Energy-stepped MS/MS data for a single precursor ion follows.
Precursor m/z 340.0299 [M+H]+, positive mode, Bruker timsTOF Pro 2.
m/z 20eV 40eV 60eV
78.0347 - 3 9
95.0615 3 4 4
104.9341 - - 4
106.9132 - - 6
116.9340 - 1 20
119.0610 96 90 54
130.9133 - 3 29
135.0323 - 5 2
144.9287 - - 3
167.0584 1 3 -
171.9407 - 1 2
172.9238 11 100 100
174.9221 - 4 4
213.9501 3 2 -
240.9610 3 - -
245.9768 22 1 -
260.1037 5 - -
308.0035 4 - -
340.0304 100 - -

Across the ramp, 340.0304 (C13H15BrN3O3+) is the base peak at the low end and 172.9238 (C5H2BrO2+) at the high end.
{"fragments": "245.9768 C8H9BrNO3+, 172.9238 C5H2BrO2+, 119.0610 C7H7N2+, 116.9340 C3H2Br+", "formula": "C13H14BrN3O3", "smiles": "c1cc(C(=O)N2CC(OC)CC2c2ncc[nH]2)c(Br)o1"}
